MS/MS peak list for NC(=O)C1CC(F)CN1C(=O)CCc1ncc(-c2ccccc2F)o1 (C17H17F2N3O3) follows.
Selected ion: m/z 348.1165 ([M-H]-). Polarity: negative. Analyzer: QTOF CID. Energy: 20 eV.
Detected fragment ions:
348.116,5 | 328.112,100 | 308.105,19 | 291.080,5 | 285.105,38 | 265.099,34 | 233.073,3 | 216.045,4 | 213.067,24 | 177.046,6 | 151.043,6 | 111.056,8
CCS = 177.1
